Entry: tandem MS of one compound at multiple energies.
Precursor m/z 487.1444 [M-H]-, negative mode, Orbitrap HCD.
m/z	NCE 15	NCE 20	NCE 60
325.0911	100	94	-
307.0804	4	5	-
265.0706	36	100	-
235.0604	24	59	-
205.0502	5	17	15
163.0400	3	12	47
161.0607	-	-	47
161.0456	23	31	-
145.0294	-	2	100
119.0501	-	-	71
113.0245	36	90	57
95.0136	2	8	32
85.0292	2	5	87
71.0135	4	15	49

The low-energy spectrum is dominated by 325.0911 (C15H17O8-), the high-energy spectrum by 145.0294 (C9H5O2-).
Fragments: 325.0911 C15H17O8-, 265.0706 C13H13O6-, 235.0604 C12H11O5-, 205.0502 C11H9O4-, 163.0400 C9H7O3-, 161.0607 C10H9O2-, 161.0456 C6H9O5-, 145.0294 C9H5O2-
Formula: C21H28O13
Class: Hydroxycinnamic acids and derivatives
Smiles: O=C(C=Cc1ccc(O)cc1)OCC1OC(O)C(OC2OC(CO)C(O)C(O)C2O)C(O)C1O
